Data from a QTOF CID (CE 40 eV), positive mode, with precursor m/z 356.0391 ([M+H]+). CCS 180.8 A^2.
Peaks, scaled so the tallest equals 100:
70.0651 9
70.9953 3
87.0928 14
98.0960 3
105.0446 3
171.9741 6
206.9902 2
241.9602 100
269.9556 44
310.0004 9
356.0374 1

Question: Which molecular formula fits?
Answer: C15H15Cl2N3OS
Question: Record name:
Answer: 1-[(3R)-3-aminopyrrolidin-1-yl]-2-[2-(2,4-dichlorophenyl)-1,3-thiazol-4-yl]ethan-1-one
Question: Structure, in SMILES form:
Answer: NC1CCN(C(=O)Cc2csc(-c3ccc(Cl)cc3Cl)n2)C1
